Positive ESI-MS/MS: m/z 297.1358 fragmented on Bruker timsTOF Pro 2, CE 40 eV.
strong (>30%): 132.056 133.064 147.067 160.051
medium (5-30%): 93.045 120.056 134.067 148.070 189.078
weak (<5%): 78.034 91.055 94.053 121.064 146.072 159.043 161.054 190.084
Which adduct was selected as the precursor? [M+H]+
Empirical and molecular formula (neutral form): C16H16N4O2
Exercise: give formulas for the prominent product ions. 147.067 C7H7N4+; 133.064 C9H9O+; 132.056 C7H6N3+
Connectivity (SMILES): Cc1ccccc1OCC(=O)NCc1nnc2ccccn12
